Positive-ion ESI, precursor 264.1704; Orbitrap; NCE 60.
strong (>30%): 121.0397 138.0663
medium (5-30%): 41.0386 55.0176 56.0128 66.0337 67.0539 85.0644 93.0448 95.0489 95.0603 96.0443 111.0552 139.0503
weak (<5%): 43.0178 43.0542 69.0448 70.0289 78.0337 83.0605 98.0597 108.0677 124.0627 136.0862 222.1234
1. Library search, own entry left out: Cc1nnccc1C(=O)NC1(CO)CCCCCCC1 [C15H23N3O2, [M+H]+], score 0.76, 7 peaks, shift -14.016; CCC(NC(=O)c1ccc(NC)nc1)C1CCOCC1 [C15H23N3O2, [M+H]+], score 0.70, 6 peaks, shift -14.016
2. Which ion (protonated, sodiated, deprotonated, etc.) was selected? [M+H]+
3. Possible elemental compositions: C14H21N3O2 (-1.0 ppm), C9H22ClN7 (+2.3 ppm), C7H21N9S (-3.6 ppm); 4 CHNOPSFCl formulas within 5 ppm
4. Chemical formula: C14H21N3O2
5. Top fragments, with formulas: 138.0663 C6H8N3O+, 121.0397 C6H5N2O+, 95.0603 C5H7N2+, 95.0489 C6H7O+, 93.0448 C5H5N2+, 85.0644 C5H9O+, 67.0539 C5H7+, 55.0176 C3H3O+
6. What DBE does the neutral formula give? 6
7. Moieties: amide; pyridine
8. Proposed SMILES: CC(C)Nc1ccc(C(=O)NC2(C)CCOC2)cn1
